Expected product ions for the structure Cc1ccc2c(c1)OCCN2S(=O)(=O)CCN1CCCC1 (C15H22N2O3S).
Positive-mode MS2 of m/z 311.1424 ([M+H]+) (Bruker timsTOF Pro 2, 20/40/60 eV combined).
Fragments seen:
- MODERATE [5–30 %]: 311.1429 [C15H23N2O3S+] 133.0530 [C8H7NO+] 98.0970 [C6H12N+] 77.0396 [C6H5+]
- MAJOR [> 30 %]: 164.0746 [C6H14NO2S+] 162.0592 [C6H12NO2S+] 148.0764 [C9H10NO+] 120.0814 [C8H10N+]
Collision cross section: 167.7
